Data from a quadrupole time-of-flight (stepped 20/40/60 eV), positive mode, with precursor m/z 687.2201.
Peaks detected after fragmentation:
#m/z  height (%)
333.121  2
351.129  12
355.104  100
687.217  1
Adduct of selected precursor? [2M+Na]+. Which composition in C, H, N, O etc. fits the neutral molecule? C15H16F4N2O2.
